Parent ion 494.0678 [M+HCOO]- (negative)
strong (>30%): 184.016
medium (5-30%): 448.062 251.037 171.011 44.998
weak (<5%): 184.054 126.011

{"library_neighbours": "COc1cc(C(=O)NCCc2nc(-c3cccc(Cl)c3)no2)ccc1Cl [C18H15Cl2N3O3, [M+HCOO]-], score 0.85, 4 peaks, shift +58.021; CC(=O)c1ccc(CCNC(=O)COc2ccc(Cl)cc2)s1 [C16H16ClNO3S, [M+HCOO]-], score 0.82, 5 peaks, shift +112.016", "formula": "C21H20ClNO6S", "fragments": "448.062 C21H19ClNO6S-", "smiles": "COc1ccc(S(=O)(=O)C(CNC(=O)COc2ccc(Cl)cc2)c2ccco2)cc1", "instrument": "Orbitrap ID-X", "collision_energy": "NCE 15%"}
